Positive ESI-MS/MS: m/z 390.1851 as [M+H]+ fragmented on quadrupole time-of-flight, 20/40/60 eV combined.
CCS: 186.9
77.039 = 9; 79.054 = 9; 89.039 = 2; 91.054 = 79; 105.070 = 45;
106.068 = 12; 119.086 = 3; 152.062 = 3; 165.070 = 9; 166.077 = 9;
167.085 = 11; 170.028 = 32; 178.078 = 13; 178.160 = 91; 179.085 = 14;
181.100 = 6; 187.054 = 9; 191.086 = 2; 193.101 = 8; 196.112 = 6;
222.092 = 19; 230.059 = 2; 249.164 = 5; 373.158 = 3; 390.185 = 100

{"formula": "C20H27N3O3S", "smiles": "CC(C)C(CNC(=O)NCc1cccc(S(N)(=O)=O)c1)Cc1ccccc1"}
